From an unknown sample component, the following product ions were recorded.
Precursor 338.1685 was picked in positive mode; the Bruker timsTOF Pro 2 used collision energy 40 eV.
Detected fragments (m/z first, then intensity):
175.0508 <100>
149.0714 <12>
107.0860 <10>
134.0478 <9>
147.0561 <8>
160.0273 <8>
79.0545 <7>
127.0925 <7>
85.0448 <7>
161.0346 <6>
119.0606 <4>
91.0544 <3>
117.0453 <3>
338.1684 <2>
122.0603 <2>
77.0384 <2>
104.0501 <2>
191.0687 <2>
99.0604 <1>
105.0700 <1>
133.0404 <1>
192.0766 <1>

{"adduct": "[M+H]+", "neutral_mass": "337.1602", "precursor_ion": "C17H22F2N3O2+", "fragments": "175.0508 C9H7N2O2+; 149.0714 C8H9N2O+; 107.0860 C8H11+", "formula": "C17H21F2N3O2", "rdbe": "8", "groups": "amide; methoxy; pyridine; pyrazole", "smiles": "FC1(F)CCC(CCNC(=O)c2cnn3c(OC)cccc23)CC1", "name": "N-[2-(4,4-difluorocyclohexyl)ethyl]-7-methoxypyrazolo[1,5-a]pyridine-3-carboxamide"}
